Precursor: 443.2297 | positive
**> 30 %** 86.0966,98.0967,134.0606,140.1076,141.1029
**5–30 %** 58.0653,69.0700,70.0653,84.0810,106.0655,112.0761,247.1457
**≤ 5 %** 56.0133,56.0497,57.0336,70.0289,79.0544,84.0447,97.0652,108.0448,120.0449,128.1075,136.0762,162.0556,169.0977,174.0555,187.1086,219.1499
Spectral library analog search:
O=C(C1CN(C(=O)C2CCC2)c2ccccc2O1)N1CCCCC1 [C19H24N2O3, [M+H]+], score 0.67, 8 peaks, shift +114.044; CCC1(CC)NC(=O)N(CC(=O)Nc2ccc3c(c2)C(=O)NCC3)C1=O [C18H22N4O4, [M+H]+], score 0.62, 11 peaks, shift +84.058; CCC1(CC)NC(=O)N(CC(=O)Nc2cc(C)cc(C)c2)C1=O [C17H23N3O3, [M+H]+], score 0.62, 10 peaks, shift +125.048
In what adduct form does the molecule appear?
[M+H]+
Neutral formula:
C23H30N4O5
MS2 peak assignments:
141.1029 C7H13N2O+, 140.1076 C8H14NO+, 134.0606 C8H8NO+
What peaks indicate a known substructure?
84.0810 = tetrahydropyridinium (piperidine type)
functional_groups:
amide; imide; urea; benzene ring; piperidine
Annotated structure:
CCC1(CC)NC(=O)N(CC(=O)N2CC(C(=O)N3CCCCC3)Oc3ccccc32)C1=O
Instrument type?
Orbitrap ID-X
CE:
NCE 60
